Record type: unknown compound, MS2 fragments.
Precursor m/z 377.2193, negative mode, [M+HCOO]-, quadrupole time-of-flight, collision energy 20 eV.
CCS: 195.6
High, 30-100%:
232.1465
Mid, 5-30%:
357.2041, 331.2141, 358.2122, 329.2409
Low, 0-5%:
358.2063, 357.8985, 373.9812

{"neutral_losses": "CH2O2 (formic acid from the adduct) to 331.2141", "formula": "C18H28N4O2", "smiles": "CC(C)(C)NC(=O)N1CCC(NC(=O)CCc2ccncc2)CC1", "name": "N-tert-butyl-4-[3-(pyridin-4-yl)propanamido]piperidine-1-carboxamide"}
